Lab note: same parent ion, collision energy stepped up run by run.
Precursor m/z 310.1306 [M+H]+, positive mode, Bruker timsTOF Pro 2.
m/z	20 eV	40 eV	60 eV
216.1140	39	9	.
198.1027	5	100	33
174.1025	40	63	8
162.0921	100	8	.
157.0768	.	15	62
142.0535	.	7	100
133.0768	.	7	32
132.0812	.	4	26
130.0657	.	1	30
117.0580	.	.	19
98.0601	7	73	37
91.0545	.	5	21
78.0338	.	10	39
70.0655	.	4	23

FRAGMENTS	162.0921 C10H12NO+; 132.0812 C9H10N+; 130.0657 C9H8N+; 117.0580 C8H7N+; 98.0601 C5H8NO+; 91.0545 C7H7+; 70.0655 C4H8N+
FORMULA	C16H15N5O2
SMILES	O=C(c1ccc2nnnn2c1)N1CCOC(c2ccccc2)C1
